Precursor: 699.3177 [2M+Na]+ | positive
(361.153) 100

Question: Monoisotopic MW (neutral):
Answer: 338.1630
Question: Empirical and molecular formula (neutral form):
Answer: C20H22N2O3
Question: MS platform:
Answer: Bruker timsTOF Pro 2
Question: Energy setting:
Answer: 20/40/60 eV combined
Question: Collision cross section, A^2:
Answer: 250.1
